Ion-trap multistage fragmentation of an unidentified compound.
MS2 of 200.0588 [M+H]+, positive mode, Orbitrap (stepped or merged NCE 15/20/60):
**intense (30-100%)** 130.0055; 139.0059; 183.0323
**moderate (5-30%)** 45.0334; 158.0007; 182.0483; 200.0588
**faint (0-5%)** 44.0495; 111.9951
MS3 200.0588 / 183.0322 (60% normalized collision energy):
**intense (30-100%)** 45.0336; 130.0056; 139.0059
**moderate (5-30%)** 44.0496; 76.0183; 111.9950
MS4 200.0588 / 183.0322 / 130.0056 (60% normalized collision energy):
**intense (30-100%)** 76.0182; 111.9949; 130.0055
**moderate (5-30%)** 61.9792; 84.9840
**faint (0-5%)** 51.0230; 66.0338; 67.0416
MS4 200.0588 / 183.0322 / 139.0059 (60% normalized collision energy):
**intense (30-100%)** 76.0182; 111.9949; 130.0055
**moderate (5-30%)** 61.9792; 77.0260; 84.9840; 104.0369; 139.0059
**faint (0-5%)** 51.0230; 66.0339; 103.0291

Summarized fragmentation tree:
C8H11ClN3O+, minus H3N gives C8H8ClN2O+, minus C3H3N gives C5H5ClNO+
C8H11ClN3O+, minus H3N gives C8H8ClN2O+, minus C2H4O gives C6H4ClN2+
Which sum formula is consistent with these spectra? C8H10ClN3O
So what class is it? Pyridinecarboxylic acids and derivatives
What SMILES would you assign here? NCCNC(=O)c1ccc(Cl)cn1
Best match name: Lazabemide
